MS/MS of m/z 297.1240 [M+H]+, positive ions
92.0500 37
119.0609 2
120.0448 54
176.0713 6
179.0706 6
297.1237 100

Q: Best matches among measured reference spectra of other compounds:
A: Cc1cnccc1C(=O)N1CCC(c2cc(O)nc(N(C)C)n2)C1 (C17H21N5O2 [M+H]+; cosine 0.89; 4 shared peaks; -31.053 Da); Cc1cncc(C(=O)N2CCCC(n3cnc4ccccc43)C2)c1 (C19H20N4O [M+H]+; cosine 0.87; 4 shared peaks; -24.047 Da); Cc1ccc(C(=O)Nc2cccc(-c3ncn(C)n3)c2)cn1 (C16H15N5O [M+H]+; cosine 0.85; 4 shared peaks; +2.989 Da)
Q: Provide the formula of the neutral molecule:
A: C17H16N2O3
Q: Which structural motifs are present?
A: ester; amide; methoxy; benzene ring; pyridine
Q: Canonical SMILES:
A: COC(=O)c1ccc2c(c1)CN(C(=O)c1ccc(C)cn1)C2
Q: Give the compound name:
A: methyl 2-(5-methylpyridine-2-carbonyl)-2,3-dihydro-1H-isoindole-5-carboxylate
Q: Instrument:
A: Bruker timsTOF Pro 2
Q: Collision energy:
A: 20 eV
Q: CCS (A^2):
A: 173.4
